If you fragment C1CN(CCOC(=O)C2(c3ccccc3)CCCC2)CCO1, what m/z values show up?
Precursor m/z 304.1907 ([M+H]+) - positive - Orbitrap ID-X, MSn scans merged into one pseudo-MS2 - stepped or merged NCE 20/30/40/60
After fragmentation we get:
Dominant: 91.054,114.091,145.101. Intermediate: 42.034,65.038,67.054,70.065,73.028,217.122,304.191. Minor: 51.023,63.023,84.081,115.054.
